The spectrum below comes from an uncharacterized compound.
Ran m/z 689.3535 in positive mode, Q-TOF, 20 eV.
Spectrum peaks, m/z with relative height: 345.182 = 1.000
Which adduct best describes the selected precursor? [2M+H]+. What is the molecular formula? C19H24N2O4. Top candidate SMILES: CCOC(=O)C1CCN(C(=O)C2CC(=O)N(CC)C2)c2ccccc21.
